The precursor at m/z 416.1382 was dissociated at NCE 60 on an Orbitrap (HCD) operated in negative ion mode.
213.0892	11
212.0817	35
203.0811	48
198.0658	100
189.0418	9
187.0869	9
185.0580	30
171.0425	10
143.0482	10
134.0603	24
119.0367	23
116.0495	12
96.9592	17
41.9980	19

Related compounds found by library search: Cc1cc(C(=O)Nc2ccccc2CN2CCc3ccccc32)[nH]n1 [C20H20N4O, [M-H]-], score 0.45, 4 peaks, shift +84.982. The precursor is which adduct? [M+Cl]-. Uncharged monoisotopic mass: 381.1689. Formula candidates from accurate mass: C21H23N3O4 (-0.2 ppm), C22H19N7 (-3.7 ppm), C19H28NO5P (-4.5 ppm); 42 CHNOPSFCl formulas within 5 ppm. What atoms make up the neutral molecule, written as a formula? C21H23N3O4. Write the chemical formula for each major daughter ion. 187.0869 C11H11N2O-; 41.9980 CNO-. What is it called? EiM08-20111. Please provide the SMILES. COC(=O)C(Cc1ccccc1)NC(=O)c1cc(C(C)C)nc2onc(C)c12.
